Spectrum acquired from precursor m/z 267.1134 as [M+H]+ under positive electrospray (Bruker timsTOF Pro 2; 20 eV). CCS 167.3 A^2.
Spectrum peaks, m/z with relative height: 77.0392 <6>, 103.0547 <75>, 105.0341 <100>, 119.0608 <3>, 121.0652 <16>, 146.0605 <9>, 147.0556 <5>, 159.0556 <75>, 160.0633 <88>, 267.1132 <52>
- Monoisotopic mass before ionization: 266.1055
- State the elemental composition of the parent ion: C16H15N2O2+
- Fragment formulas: 160.0633 C9H8N2O+; 105.0341 C7H5O+; 103.0547 C8H7+
- Which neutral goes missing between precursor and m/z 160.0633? C7H7O
- Substructure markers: 77.0392 = phenyl
- Deduce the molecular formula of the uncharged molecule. C16H14N2O2
- What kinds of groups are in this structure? benzene ring
- So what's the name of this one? 2-[(3-methylphenoxy)methyl]-5-phenyl-1,3,4-oxadiazole
- Annotated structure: Cc1cccc(OCc2nnc(-c3ccccc3)o2)c1
